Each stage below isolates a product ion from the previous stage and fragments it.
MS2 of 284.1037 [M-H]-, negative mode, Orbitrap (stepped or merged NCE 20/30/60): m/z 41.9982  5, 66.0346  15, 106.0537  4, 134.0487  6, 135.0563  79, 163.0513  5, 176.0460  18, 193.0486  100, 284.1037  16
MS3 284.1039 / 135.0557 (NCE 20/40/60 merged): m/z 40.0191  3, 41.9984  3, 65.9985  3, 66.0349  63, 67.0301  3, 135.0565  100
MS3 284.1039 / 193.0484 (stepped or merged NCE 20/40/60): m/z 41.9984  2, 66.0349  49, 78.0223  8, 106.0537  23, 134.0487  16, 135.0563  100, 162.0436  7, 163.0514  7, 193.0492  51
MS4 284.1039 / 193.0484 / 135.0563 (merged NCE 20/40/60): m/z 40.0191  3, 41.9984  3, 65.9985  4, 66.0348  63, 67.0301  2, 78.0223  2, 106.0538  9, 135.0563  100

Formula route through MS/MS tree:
C15H14N3O3-, minus C8H7NO2 gives C7H7N2O-
C15H14N3O3-, minus C7H7 gives C8H7N3O3-, minus CNO2 gives C7H7N2O-
1. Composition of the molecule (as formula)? C15H15N3O3
2. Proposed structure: O=C(NOCc1ccccc1)c1cnc(C2CC2)[nH]c1=O
